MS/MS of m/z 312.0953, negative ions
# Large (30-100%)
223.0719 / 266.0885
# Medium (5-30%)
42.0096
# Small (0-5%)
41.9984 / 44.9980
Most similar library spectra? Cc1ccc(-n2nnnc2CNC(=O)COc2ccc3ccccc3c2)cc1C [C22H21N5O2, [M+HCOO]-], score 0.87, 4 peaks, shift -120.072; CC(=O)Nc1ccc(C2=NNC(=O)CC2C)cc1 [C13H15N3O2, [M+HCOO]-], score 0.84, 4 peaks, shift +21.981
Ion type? [M+HCOO]-
Which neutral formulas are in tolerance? C10H19ClFN3S (-0.5 ppm), C10H13N5O4 (+1.3 ppm), C8H15F2N5OS (+2.1 ppm), C10H21NO3S2 (+3.0 ppm); 8 CHNOPSFCl formulas within 5 ppm
Provide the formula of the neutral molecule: C10H13N5O4
Neutral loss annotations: CH2O2 (formic acid from the adduct) to 266.0885
Chemical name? zidovudine [azt]
Tentative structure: Cc1cn(C2CC(N=[N+]=[N-])C(CO)O2)c(=O)[nH]c1=O
MS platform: Orbitrap ID-X
Collision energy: NCE 15%
